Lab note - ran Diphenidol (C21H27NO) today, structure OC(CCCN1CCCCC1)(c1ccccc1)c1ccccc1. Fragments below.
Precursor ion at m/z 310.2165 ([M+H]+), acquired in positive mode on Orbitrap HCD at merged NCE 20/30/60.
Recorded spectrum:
m/z | intensidade | atribuição
----- | ----- | -----
310.2156 | 113 | C21H28NO+
292.2063 | 1000 | C21H26N+
207.1168 | 39 | C16H15+
166.0775 | 25 | C13H10+
145.0646 | 36 | C10H9O+
129.0696 | 607 | C10H9+
128.0618 | 191 | C10H8+
124.1118 | 34 | C8H14N+
110.0961 | 20 | C7H12N+
103.0539 | 25 | C8H7+
98.0961 | 47 | C6H12N+
91.0539 | 584 | C7H7+
